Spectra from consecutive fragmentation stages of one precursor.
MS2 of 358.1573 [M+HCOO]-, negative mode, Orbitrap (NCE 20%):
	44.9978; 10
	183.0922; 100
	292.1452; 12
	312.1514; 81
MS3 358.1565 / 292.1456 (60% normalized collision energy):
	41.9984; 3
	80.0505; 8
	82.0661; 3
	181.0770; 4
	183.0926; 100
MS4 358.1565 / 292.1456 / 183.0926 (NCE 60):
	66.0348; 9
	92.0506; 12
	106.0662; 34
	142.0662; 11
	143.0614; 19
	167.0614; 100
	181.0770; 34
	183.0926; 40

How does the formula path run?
C19H21FN3O3-, minus CH3FO2 gives C18H18N3O-, minus C6H7NO gives C12H11N2-
formula: C18H20FN3O
smiles: Cc1cc(NC(=O)NC2CC(C)(F)C2)ccc1-c1ccncc1
